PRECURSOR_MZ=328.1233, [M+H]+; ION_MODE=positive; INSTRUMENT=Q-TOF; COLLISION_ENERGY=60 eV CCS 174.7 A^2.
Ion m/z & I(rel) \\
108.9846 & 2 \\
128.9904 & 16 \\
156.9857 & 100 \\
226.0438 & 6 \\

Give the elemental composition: C15H19ClFN3O2. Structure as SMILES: CC(C)(C(N)=O)N1CCN(C(=O)c2c(F)cccc2Cl)CC1.
